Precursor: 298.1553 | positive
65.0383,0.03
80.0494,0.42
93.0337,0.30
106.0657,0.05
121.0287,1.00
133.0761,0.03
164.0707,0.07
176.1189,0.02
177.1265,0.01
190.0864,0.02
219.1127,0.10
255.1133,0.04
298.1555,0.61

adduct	[M+H]+
formula	C17H19N3O2
fragments	121.0287 C7H5O2+, 93.0337 C6H5O+, 80.0494 C5H6N+
smiles	c1cc(O)cc(C(=O)N2CCN(Cc3ccncc3)CC2)c1
instrument	Bruker timsTOF Pro 2
collision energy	20/40/60 eV combined
ccs	183.6
